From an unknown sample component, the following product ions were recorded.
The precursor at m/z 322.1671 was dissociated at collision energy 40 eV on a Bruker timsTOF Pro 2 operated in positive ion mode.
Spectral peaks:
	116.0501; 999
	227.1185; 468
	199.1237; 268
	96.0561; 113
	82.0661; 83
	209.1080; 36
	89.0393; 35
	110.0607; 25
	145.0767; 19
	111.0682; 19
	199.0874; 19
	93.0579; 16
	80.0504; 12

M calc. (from [M+H]+): 322.1671 - 1.0073 = 321.1598 Da
Within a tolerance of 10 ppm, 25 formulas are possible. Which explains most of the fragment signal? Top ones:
C15H20FN5O2 -0.9 ppm, 98%
C16H24N3O2P -2.5 ppm, 98%
C18H19N5O +2.7 ppm, 100%
C17H23NO5 +6.9 ppm, 84%
C15H23N5OS -7.8 ppm, 98%
The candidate C18H19N5O wins on explained fragment intensity; error +2.7 ppm, RDBE 12.
Observed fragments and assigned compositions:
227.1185 C14H15N2O+, loss of C4H5N3
209.1080 C14H13N2+, loss of C4H7N3O
199.1237 C13H15N2+, loss of C5H5N3O
116.0501 C8H6N+, loss of C10H14N4O
96.0561 C4H6N3+, loss of C14H14N2O
89.0393 C7H5+, loss of C11H15N5O
82.0661 C5H8N+, loss of C13H12N4O
These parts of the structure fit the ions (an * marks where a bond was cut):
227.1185 *C(=O)C1CCN(Cc2cccc(C#N)c2)CC1
199.1237 *C1CCN(Cc2cccc(C#N)c2)CC1
116.0501 *Cc1cccc(C#N)c1
96.0561 *Nc1ncccn1
Here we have 1-[(3-cyanophenyl)methyl]-N-(pyrimidin-2-yl)piperidine-4-carboxamide, C18H19N5O, whose SMILES is N#Cc1cccc(CN2CCC(C(=O)Nc3ncccn3)CC2)c1.
